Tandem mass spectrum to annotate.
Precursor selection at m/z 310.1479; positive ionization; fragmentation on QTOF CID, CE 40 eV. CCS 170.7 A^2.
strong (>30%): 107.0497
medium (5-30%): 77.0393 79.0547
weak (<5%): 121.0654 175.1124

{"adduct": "[M+H]+", "formula": "C16H23NO3S", "smiles": "c1cccc(CN2CCS(=O)(=O)CC2)c1OC1CCCC1"}
